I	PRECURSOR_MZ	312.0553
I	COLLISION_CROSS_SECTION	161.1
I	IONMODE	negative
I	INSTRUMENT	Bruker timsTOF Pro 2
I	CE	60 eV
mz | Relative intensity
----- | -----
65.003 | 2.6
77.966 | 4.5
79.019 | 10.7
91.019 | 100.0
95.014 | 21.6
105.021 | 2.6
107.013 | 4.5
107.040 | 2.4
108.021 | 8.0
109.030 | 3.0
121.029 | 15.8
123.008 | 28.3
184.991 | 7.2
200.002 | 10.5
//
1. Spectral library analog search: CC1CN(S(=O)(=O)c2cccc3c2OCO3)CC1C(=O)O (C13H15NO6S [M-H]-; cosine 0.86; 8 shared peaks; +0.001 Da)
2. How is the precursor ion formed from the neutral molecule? [M-H]-
3. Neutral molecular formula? C13H15NO6S
4. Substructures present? carboxylic acid; sulfonamide; benzene ring; piperidine
5. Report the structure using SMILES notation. O=C(O)C1CCCN(S(=O)(=O)c2cccc3c2OCO3)C1
